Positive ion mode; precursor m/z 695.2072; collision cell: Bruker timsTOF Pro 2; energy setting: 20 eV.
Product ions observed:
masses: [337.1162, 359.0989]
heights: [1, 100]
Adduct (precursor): [2M+Na]+. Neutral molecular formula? C17H15F3N2O2.
